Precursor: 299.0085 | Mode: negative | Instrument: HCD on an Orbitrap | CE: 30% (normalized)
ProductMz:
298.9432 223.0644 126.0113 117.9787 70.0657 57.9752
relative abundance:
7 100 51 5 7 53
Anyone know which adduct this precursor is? [M-H]-. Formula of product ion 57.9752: CNS-. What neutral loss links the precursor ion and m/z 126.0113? C6H7NOS2. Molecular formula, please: C12H13ClN2OS2. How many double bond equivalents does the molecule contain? 7. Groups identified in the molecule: amide, thioether, benzene ring, aryl chloride. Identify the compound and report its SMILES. O=C(CCSC1=NCCS1)Nc1ccccc1Cl. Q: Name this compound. N-(2-chlorophenyl)-3-(4,5-dihydro-1,3-thiazol-2-ylsulfanyl)propanamide.
